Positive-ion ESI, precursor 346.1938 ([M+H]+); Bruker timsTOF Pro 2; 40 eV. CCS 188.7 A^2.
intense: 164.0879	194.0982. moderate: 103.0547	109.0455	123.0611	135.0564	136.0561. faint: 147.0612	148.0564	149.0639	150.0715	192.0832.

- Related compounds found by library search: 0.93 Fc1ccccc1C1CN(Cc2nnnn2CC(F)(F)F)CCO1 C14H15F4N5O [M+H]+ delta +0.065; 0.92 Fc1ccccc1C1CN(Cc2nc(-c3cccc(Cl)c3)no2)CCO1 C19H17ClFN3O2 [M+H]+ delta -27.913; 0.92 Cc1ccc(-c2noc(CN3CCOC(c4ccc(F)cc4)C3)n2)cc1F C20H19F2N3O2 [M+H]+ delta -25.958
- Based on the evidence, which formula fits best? C19H24FN3O2
- Give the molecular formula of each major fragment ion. 194.0982 C11H13FNO+, 164.0879 C10H11FN+, 150.0715 C9H9FN+, 148.0564 C9H7FN+, 136.0561 C8H7FN+, 123.0611 C8H8F+, 109.0455 C7H6F+, 103.0547 C8H7+
- DBE: 9
- Annotated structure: Fc1ccccc1C1CN(Cc2noc(C3CCCCC3)n2)CCO1
